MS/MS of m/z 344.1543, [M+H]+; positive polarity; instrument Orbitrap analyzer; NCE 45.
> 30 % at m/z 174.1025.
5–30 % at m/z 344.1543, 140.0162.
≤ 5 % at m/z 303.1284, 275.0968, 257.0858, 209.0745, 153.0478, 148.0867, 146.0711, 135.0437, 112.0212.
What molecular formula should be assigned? C17H21N5OS
Structure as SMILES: Cc1nc(C)c(C(=O)N(C)C2CN(c3cc4c(nn3)CCC4)C2)s1
